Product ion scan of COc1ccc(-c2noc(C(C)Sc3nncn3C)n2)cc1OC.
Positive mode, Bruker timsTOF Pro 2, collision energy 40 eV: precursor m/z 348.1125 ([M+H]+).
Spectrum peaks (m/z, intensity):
142.0441 1.00 C5H8N3S+
170.0390 0.16
191.0821 0.07 C10H11N2O2+
116.0280 0.07 C3H6N3S+
144.0398 0.05
69.0447 0.04 C3H5N2+
163.0632 0.03
84.0555 0.03 C3H6N3+
177.0667 0.03 C9H9N2O2+
137.0602 0.02 C8H9O2+
205.0977 0.02 C11H13N2O2+
